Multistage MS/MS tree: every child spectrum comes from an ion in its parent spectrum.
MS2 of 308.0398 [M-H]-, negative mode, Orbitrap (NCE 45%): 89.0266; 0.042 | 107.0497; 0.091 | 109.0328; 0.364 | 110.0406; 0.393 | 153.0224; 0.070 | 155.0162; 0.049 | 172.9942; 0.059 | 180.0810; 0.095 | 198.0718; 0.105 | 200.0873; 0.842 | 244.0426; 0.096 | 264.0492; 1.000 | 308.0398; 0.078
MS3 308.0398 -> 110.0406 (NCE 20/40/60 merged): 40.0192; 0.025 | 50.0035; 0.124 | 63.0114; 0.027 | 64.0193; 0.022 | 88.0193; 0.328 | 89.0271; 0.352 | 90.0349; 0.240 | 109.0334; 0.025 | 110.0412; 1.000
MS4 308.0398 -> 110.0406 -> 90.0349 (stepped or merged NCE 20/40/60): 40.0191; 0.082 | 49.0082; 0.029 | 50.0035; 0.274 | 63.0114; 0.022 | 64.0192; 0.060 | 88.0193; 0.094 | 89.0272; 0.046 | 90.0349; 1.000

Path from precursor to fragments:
C14H11FNO4S- -(C8H6O4S)-> C6H5FN- -(FH)-> C6H4N-
1. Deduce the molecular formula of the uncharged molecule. C14H12FNO4S
2. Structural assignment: Cc1cccc(S(=O)(=O)Nc2ccc(C(=O)O)c(F)c2)c1
